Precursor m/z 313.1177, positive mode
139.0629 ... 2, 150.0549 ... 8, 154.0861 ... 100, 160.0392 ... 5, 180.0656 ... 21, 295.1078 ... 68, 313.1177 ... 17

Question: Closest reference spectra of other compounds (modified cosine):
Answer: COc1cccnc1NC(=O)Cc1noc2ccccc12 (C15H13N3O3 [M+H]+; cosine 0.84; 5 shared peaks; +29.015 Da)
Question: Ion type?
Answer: [M+H]+
Question: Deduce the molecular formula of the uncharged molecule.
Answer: C17H16N2O4
Question: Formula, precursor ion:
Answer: C17H17N2O4+
Question: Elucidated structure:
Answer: C(=O)(Cc1noc2ccccc12)Nc1cc(OC)ccc1OC
Question: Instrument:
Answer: Orbitrap ID-X
Question: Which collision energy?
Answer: NCE 20%
